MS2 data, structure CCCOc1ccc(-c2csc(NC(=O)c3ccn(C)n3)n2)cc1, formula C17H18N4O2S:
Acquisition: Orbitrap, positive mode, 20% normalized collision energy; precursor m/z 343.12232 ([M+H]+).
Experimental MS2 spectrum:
109.03915 <130> "C5H5N2O+"
127.04962 <166>
325.11176 <23> "C17H17N4OS+"
343.12216 <999> "C17H19N4O2S+"
